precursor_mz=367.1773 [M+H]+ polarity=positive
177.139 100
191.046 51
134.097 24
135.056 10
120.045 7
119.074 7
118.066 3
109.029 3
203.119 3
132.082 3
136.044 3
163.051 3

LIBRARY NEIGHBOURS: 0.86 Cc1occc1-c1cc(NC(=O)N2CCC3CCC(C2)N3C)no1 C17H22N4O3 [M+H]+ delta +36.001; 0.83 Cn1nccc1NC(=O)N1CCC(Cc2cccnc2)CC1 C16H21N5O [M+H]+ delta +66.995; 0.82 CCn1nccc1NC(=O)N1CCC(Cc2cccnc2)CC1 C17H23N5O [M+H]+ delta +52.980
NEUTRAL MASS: 366.1692
CANDIDATE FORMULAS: C20H22N4O3 (+2.3 ppm), C15H23ClN8O (+4.6 ppm), C25H22N2O (-8.7 ppm); 62 CHNOPSFCl formulas within 10 ppm
FORMULA: C20H22N4O3
GROUPS: aniline nitrogen, urea, benzene ring, piperazine, furan
SMILES: Cc1ccccc1N1CCN(C(=O)Nc2cc(-c3ccoc3C)on2)CC1
INSTRUMENT: Bruker timsTOF Pro 2
COLLISION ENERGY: stepped 20/40/60 eV
CCS: 186.4
